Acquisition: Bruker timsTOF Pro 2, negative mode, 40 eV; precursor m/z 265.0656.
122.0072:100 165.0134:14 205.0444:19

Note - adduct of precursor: [M-H]-
Empirical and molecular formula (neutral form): C12H14N2O3S
Fragment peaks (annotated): 205.0444 C10H9N2OS-; 165.0134 C7H5N2OS-; 122.0072 C6H4NS-
How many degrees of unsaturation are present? 7
Which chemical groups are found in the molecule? amide, alcohol, thiophene
Structural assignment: OC1COCC1CNC(=O)c1cc2sccc2[nH]1
Proper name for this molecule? rac-N-{[(3R,4R)-4-hydroxyoxolan-3-yl]methyl}-4H-thieno[3,2-b]pyrrole-5-carboxamide
